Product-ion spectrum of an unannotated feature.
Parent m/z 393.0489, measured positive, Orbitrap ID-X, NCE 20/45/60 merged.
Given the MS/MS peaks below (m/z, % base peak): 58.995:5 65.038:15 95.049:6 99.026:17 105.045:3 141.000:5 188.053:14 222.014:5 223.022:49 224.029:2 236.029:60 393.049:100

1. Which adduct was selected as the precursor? [M+H]+
2. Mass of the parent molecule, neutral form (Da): 392.0420
3. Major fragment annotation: 236.029 C12H11ClNS+; 222.014 C11H9ClNS+; 188.053 C11H10NS+; 141.000 C6H5O2S+; 99.026 C5H7S+
4. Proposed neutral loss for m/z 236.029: C6H7NO2S
5. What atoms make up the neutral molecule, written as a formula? C18H17ClN2O2S2
6. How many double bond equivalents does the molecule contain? 11
7. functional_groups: sulfonamide, benzene ring, thiazole, aryl chloride
8. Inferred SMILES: c1ccccc1S(=O)(=O)NCCc1sc(-c2ccc(Cl)cc2)nc1C
